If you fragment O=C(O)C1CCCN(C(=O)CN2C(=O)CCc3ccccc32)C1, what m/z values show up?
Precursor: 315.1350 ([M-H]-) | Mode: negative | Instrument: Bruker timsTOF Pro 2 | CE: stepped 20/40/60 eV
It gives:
strong (>30%): 315.135 [C17H19N2O4-] 128.072 [C6H10NO2-] 271.145 [C16H19N2O2-]
medium (5-30%): 160.077 [C10H10NO-] 130.067 [C9H8N-] 146.061 [C9H8NO-] 158.061 [C10H8NO-]
CCS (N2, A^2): 185.6
